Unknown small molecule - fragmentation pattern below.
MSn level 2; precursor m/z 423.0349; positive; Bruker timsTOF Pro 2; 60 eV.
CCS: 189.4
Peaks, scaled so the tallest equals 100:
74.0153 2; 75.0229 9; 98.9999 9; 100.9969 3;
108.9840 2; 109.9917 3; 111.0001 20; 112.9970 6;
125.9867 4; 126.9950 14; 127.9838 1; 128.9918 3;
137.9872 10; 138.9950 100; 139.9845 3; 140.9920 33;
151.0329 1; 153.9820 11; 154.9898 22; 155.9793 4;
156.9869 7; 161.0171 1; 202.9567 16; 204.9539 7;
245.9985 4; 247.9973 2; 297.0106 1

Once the [M+H]+ adduct is accounted for, M = 423.0349 - 1.0073 = 422.0276 Da.
Elemental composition C17H15ClN4O3S2 (+0.5 ppm, RDBE 12), picked from 331 formulas within 10 ppm.
Which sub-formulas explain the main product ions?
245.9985 C9H9ClNO3S+, loss of C8H7N3S
202.9567 C7H4ClO3S+, loss of C10H12N4S
138.9950 C7H4ClO+, loss of C10H12N4O2S2
111.0001 C6H4Cl+, loss of C11H12N4O3S2
75.0229 C6H3+, loss of C11H13ClN4O3S2
Cleavage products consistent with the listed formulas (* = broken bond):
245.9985 *C(=O)c1cc(S(=O)(=O)N(C)C)ccc1Cl
202.9567 *C(=O)c1cc(S(*)(=O)=O)ccc1Cl
138.9950 *C(=O)c1cc(*)ccc1Cl
111.0001 *c1ccc(Cl)c(*)c1
With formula C17H15ClN4O3S2, the structure that explains the spectrum is CN(C)S(=O)(=O)c1ccc(Cl)c(C(=O)Nc2nc(-c3ccccn3)cs2)c1.
